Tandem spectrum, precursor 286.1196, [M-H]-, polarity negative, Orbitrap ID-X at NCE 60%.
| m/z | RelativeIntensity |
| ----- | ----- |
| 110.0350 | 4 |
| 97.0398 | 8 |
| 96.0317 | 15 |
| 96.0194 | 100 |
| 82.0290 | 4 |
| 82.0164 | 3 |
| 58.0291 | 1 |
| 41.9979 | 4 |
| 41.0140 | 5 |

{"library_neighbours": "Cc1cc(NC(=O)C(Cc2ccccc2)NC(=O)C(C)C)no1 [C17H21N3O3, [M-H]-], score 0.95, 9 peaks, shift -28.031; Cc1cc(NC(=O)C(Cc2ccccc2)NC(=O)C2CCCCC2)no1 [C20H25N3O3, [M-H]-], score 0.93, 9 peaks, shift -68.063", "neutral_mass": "287.1270", "formula": "C15H17N3O3", "fragments": "41.9979 CNO-", "smiles": "CC(=O)NC(Cc1ccccc1)C(=O)Nc1cc(C)on1"}
